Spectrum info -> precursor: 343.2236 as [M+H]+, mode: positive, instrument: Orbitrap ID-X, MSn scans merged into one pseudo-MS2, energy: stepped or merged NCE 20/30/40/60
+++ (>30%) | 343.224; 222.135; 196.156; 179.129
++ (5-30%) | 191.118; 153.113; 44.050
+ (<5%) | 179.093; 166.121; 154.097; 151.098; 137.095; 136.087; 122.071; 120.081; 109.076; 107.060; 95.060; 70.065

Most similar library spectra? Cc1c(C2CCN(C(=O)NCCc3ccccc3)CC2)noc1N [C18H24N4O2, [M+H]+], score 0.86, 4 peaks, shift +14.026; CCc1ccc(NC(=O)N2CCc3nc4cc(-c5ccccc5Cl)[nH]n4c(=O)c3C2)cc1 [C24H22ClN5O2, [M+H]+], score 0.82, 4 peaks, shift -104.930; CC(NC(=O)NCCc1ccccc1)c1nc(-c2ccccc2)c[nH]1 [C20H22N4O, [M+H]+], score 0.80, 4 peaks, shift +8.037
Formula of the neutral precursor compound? C18H26N6O
Structural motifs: urea, benzene ring, pyrimidine
Molecular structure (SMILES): Cc1cc(N(C)C)nc(NCCNC(=O)Nc2ccc(C)c(C)c2)n1
